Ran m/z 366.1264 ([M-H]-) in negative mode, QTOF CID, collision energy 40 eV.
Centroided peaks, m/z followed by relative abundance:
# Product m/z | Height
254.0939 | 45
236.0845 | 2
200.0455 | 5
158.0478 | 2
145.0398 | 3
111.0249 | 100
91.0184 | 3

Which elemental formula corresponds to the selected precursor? C20H17FN3O3-
Q: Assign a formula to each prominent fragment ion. 254.0939 C14H12N3O2-; 200.0455 C10H6N3O2-; 111.0249 C6H4FO-
Elemental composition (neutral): C20H18FN3O3
rdbe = 13
Resolved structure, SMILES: O=C(c1n[nH]c2ccccc2c1=O)N1CCC(Oc2ccc(F)cc2)CC1
Title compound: 3-[4-(4-fluorophenoxy)piperidine-1-carbonyl]-1,4-dihydrocinnolin-4-one
